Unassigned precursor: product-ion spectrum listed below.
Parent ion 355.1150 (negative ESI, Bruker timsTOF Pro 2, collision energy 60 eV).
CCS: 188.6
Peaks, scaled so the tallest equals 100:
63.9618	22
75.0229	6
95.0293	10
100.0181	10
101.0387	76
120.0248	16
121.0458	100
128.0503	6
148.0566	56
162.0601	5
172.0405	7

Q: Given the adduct [M-H]-, what is the neutral mass? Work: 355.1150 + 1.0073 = 356.1223 Da.
Taking C16H21FN2O4S from the 97 candidates at 10 ppm (+4.7 ppm error, RDBE 7).
Fragments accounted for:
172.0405 C10H6NO2-, loss of C6H14FNO2S
148.0566 C9H7FN-, loss of C7H13NO4S
121.0458 C8H6F-, loss of C8H14N2O4S
120.0248 C7H3FN-, loss of C9H17NO4S
101.0387 C8H5-, loss of C8H15FN2O4S
95.0293 CH7N2OS-, loss of C15H13FO3
63.9618 O2S-, loss of C16H20FN2O2
The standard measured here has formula C16H21FN2O4S and structure CC1CCCN(S(=O)(=O)N2CCc3c(F)ccc(C(=O)O)c3C2)C1.
